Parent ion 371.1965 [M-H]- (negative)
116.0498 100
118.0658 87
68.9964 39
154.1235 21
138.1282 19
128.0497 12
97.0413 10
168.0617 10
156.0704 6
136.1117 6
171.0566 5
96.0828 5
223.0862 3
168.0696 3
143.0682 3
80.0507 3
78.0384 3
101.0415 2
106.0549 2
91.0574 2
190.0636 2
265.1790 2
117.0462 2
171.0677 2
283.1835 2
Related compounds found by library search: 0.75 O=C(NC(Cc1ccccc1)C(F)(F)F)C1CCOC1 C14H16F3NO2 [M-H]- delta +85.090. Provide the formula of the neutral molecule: C19H27F3N2O2. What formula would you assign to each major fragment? 154.1235 C9H16NO-; 138.1282 C9H16N-; 118.0658 C8H8N-; 116.0498 C8H6N-; 68.9964 CF3-. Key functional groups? alcohol, urea, benzene ring, piperidine, trifluoromethyl. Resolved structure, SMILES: CC(C)(C)C1CCN(C(=O)NC(Cc2ccccc2)C(F)(F)F)CC1O. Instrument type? Bruker timsTOF Pro 2. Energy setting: 60 eV. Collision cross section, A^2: 183.9.
